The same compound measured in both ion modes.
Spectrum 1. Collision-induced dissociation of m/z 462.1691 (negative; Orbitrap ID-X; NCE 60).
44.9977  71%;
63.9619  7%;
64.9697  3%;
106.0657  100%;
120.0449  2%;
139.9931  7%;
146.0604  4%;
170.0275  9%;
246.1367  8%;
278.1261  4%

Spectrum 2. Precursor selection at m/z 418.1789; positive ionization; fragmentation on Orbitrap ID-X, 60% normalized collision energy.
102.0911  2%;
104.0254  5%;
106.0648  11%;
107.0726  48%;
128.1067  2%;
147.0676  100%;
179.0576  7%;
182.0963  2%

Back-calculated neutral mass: 417.1709 from 462.1691 as [M+HCOO]-, 417.1716 from 418.1789 as [M+H]+.
What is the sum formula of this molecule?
C21H27N3O4S
Dominant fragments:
from the [M+H]+ precursor, 147.0676 C9H9NO+, 107.0726 C7H9N+, 106.0648 C7H8N+
Putative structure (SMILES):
CC1CN(CCNC(=O)c2cccc(S(=O)(=O)N(C)c3ccccc3)c2)CCO1
